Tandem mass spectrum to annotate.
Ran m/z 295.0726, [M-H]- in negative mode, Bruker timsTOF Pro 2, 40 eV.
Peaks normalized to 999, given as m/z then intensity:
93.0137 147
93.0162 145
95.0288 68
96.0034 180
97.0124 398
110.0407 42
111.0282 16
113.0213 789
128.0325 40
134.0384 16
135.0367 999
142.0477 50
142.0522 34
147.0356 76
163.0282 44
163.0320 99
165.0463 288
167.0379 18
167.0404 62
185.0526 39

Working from [M-H]-: M = 295.0726 + 1.0073 = 296.0799 Da.
Formula: C14H14F2N2OS, +1.3 ppm, RDBE 8 (one of 48 candidates at 10 ppm).
Key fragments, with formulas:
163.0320 C8H4FN2O-, loss of C6H9FS
147.0356 C8H4FN2-, loss of C6H9FOS
142.0477 C7H6F2N-, loss of C7H7NOS
135.0367 C7H4FN2-, loss of C7H9FOS
128.0325 C6H4F2N-, loss of C8H9NOS
113.0213 C6H3F2-, loss of C8H10N2OS
110.0407 C6H5FN-, loss of C8H8FNOS
96.0034 C5H4S-, loss of C9H9F2N2O
Explained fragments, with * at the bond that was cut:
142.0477 *CNc1cc(F)ccc1F
128.0325 *Nc1cc(F)ccc1F
113.0213 *c1cc(F)ccc1F
96.0034 *Cc1cccs1
Annotation: O=C(CNc1cc(F)ccc1F)NCCc1cccs1, C14H14F2N2OS
